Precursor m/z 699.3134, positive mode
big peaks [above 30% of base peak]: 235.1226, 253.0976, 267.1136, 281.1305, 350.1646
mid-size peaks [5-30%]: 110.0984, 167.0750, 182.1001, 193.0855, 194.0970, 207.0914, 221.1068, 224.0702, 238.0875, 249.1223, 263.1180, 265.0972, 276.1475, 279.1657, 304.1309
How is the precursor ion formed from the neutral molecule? [2M+H]+. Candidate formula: C19H19N5O2. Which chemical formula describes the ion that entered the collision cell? C38H39N10O4+. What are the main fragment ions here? 267.1136 C16H15N2O2+; 265.0972 C16H13N2O2+; 253.0976 C15H13N2O2+; 238.0875 C15H12NO2+; 235.1226 C16H15N2+; 224.0702 C14H10NO2+; 221.1068 C15H13N2+; 207.0914 C14H11N2+. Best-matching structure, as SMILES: CCN1CC(=Cc2cnnn2C)c2nc3ccccc3c(C(=O)O)c2C1. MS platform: Bruker timsTOF Pro 2. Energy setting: 60 eV. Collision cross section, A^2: 267.8.
